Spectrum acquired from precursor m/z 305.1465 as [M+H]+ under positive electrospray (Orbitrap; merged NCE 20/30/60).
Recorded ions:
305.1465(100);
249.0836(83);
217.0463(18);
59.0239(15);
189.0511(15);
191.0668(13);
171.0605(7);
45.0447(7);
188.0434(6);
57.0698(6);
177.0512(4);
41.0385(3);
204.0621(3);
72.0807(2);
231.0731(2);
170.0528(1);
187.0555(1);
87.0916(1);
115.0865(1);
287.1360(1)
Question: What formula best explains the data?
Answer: C17H18F2N2O
Question: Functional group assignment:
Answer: amide, benzene ring, aryl fluoride
Question: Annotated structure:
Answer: CCCCNNC(=O)c1ccc(-c2cccc(F)c2F)cc1
